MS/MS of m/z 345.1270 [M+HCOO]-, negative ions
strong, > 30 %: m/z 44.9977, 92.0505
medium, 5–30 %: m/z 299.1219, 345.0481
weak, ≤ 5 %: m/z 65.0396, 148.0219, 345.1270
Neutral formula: C17H20N2OS
Give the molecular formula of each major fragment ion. 299.1219 C17H19N2OS-, 92.0505 C6H6N-
Annotated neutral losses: CH2O2 (formic acid from the adduct) to 299.1219
SMILES: O=C(NCC1(c2cccs2)CCCC1)Nc1ccccc1
MS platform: Orbitrap ID-X, MSn scans merged into one pseudo-MS2
Energy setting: merged NCE 15/20/40/60
